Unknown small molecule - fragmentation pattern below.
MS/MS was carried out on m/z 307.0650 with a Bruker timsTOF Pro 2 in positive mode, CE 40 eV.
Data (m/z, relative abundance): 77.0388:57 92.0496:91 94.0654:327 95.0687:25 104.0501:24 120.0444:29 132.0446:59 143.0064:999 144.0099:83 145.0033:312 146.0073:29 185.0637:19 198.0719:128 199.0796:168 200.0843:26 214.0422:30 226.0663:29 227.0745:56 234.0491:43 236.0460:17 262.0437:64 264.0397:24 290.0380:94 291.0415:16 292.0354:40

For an [M+H]+ ion, the uncharged species has mass 307.0650 - 1.0073 = 306.0577 Da.
How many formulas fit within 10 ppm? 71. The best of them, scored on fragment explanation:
C10H9F3N4O4 +0.4 ppm, 83%
C15H12ClFN2O2 +1.9 ppm, 95%
C14H12FN2O3P +2.5 ppm, 95%
C8H14N6O3S2 +2.8 ppm, 83%
Coverage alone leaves C15H12ClFN2O2 and C14H12FN2O3P tied. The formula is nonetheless C15H12ClFN2O2 (+1.9 ppm, RDBE 10).
Interpretation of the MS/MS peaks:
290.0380 C15H10ClFNO2+, loss of ammonia (H3N)
262.0437 C14H10ClFNO+, loss of formamide (or NH3 + CO) (CH3NO)
199.0796 C13H10FN+, loss of C2H3ClNO2
198.0719 C13H9FN+, loss of C2H4ClNO2
143.0064 C7H5ClF+, loss of C8H8N2O2
132.0446 C8H6NO+, loss of C7H7ClFNO
94.0654 C6H8N+, loss of C9H5ClFNO2
92.0496 C6H6N+, loss of C9H7ClFNO2
77.0388 C6H5+, loss of C9H8ClFN2O2; phenyl
These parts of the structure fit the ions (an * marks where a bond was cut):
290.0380 *C(=O)c1cccc(NC(=O)Cc2c(F)cccc2Cl)c1
262.0437 *c1cccc(NC(=O)Cc2c(F)cccc2Cl)c1
143.0064 *Cc1c(F)cccc1Cl
132.0446 *CC(=O)Nc1cccc(*)c1
We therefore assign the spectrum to NC(=O)c1cccc(NC(=O)Cc2c(F)cccc2Cl)c1, a compound of formula C15H12ClFN2O2.
